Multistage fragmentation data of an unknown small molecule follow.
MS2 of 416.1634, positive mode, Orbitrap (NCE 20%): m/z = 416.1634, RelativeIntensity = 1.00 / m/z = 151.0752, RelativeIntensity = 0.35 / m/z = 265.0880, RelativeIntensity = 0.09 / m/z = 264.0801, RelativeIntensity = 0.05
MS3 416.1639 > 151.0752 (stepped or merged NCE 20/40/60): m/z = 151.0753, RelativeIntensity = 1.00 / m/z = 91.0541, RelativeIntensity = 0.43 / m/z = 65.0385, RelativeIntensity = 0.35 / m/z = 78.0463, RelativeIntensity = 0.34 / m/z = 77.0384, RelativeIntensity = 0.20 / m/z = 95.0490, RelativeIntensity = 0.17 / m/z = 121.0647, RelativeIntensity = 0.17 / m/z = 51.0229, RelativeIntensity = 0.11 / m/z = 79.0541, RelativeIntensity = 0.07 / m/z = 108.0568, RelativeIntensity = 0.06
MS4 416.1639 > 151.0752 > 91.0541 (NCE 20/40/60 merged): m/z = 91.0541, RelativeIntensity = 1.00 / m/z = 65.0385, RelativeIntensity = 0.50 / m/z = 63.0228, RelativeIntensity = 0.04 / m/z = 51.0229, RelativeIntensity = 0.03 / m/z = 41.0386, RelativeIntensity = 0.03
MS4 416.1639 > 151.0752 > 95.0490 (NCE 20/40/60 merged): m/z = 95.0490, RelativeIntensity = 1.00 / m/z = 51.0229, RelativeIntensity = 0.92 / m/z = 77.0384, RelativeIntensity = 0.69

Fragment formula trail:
C21H26N3O4S+ -(C12H15N3O2S)-> C9H11O2+ -(C2H4O2)-> C7H7+
C21H26N3O4S+ -(C12H15N3O2S)-> C9H11O2+ -(C3H4O)-> C6H7O+
{"adduct": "[M+H]+", "formula": "C21H25N3O4S", "smiles": "O(C)c1cc(CSc2c(CCC)cnc3c2c(=O)n(C)c(=O)n3C)cc(OC)c1"}
